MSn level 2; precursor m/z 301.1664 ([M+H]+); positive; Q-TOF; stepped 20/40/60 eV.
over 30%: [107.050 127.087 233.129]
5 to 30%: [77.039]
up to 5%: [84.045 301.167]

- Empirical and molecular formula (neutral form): C16H20N4O2
- Moieties: phenol; urea; benzene ring; imidazole
- Give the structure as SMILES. O=C(NCCn1ccnc1)N(Cc1ccc(O)cc1)C1CC1
